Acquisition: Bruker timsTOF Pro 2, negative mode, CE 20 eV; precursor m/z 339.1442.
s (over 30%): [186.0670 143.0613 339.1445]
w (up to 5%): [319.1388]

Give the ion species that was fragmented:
[M-H]-
Candidate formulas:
C16H19F3N4O (+1.1 ppm), C14H16N10O (+1.8 ppm), C14H24N6S2 (+3.2 ppm), C13H23F3N4OS (-8.8 ppm), C15H21FN4O4 (-9.4 ppm); 53 CHNOPSFCl formulas within 10 ppm
Proposed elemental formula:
C16H19F3N4O
PRECURSOR_FORMULA:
C16H18F3N4O-
Any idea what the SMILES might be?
CC(NC(=O)N1CCCC(C(F)(F)F)C1)c1nc2ccccc2[nH]1
